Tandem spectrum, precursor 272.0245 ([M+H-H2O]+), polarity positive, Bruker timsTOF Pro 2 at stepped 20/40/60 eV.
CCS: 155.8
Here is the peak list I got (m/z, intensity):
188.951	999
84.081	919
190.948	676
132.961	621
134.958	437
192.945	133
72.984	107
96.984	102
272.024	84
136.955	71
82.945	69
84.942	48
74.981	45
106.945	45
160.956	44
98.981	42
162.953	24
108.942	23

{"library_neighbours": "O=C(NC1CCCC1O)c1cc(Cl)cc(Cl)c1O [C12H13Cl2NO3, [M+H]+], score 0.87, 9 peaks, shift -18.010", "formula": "C12H13Cl2NO3", "smiles": "CC(O)C1(NC(=O)c2cc(Cl)cc(Cl)c2O)CC1"}
